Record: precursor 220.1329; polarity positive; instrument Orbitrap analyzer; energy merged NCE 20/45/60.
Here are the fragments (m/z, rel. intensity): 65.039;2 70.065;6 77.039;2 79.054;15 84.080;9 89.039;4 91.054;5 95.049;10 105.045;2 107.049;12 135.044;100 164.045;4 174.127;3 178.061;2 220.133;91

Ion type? [M+H]+
Exact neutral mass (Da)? 219.1259
Which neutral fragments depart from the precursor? C5H11N (piperidine) to 135.044
Molecular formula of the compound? C13H17NO2
How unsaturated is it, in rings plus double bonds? 6
Structure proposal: O=C(O)c1cccc(CN2CCCCC2)c1
